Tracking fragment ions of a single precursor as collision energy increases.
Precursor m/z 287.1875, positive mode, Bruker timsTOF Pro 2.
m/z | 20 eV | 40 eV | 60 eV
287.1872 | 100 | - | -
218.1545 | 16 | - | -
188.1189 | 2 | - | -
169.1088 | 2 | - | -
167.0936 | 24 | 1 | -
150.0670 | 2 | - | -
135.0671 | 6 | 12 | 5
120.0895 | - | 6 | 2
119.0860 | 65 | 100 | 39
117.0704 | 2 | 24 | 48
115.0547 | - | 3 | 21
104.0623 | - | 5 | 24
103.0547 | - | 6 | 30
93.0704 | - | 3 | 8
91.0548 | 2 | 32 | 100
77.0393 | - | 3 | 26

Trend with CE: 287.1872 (C16H23N4O+) dominant early, 91.0548 (C7H7+) dominant late.
Which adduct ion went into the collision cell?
[M+H]+
Identify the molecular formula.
C16H22N4O
Connectivity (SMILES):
CCc1ccccc1CN1CC(OC)CC1c1ncn[nH]1
